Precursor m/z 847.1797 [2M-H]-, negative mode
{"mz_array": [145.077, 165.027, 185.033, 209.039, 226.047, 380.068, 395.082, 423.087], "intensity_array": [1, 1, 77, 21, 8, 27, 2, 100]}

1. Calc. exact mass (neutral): 424.0929
2. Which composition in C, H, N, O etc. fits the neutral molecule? C17H15F3N6O2S
3. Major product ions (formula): 209.039 C9H9N2O2S-
4. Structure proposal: NS(=O)(=O)c1ccc2c(c1)CCN2Cc1nnnn1-c1ccc(C(F)(F)F)cc1
5. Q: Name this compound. 1-({1-[4-(trifluoromethyl)phenyl]-1H-1,2,3,4-tetrazol-5-yl}methyl)-2,3-dihydro-1H-indole-5-sulfonamide
6. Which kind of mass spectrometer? Bruker timsTOF Pro 2
7. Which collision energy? 40 eV
8. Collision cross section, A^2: 267.9
